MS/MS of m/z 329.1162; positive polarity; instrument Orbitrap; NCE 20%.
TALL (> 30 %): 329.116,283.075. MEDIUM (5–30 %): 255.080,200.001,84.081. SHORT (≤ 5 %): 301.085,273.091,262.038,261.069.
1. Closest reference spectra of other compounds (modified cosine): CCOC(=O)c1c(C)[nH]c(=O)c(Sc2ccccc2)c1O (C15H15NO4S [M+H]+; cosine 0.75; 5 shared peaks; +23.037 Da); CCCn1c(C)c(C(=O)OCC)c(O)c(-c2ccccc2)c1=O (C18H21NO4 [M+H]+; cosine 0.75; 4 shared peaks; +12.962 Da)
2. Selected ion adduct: [M+H]+
3. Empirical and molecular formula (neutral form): C14H20N2O5S
4. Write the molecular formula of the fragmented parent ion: C14H21N2O5S+
5. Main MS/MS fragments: 283.075 C12H15N2O4S+; 200.001 C7H6NO4S+; 84.081 C5H10N+
6. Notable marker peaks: 84.081 = tetrahydropyridinium (piperidine type)
7. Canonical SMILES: CCOC(=O)Cn1cc(S(=O)(=O)N2CCCCC2)ccc1=O
8. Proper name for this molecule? ETHYL 2-[2-OXO-5-(PIPERIDINE-1-SULFONYL)-1,2-DIHYDROPYRIDIN-1-YL]ACETATE
